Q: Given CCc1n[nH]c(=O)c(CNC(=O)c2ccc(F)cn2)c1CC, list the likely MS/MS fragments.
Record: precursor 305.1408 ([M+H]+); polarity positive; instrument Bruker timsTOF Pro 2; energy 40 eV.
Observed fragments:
165.103 100
137.108 94
109.077 26
96.025 20
82.066 10
94.066 10
92.050 10
124.020 8
CCS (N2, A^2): 168.0
